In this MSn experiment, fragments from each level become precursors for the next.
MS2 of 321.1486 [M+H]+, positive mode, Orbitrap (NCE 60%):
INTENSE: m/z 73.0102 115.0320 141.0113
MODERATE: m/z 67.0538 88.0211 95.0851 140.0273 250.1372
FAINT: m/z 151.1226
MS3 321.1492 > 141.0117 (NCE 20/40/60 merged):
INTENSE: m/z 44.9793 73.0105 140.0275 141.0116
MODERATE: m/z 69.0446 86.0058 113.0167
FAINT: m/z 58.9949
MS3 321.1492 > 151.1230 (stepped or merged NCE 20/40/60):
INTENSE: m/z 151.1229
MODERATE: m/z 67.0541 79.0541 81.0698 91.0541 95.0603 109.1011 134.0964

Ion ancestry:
C14H21N6OS+ -(C9H16N4)-> C5H5N2OS+
Give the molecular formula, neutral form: C14H20N6OS. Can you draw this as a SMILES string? Cc1cnc(NC(=O)CC2(Cn3cnnn3)CCCCC2)s1.
